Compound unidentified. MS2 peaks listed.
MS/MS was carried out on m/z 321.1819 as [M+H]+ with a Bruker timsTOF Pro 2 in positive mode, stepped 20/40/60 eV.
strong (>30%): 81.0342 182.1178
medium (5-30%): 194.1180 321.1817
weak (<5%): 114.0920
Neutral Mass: 320.1736
Precursor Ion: C17H25N2O4+
Fragments: 194.1180 C11H16NO2+, 182.1178 C10H16NO2+, 114.0920 C6H12NO+, 81.0342 C5H5O+
Formula: C17H24N2O4
Rdbe: 7
Groups: urea, furan
Smiles: O=C(NC1CC2CCC1O2)N(Cc1ccco1)CC1CCCO1
